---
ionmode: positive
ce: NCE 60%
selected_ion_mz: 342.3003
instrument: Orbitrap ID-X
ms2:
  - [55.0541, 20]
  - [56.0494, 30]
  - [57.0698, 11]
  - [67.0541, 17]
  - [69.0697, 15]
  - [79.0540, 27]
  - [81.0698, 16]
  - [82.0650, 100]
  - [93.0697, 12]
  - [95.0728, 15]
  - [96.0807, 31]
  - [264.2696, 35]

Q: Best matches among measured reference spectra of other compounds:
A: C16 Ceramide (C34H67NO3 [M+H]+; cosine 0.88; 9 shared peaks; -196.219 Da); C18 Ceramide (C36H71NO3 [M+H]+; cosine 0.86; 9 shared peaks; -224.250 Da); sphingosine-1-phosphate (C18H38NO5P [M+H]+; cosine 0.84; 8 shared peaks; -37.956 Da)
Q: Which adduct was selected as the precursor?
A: [M+H]+
Q: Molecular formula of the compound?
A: C20H39NO3
Q: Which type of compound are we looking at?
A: Lipids and lipid-like molecules > Sphingolipids > Ceramides
Q: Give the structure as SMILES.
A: CCCCCCCCCCCCCC=CC(O)C(CO)NC(C)=O
Q: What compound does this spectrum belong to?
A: N-acetylsphingosine
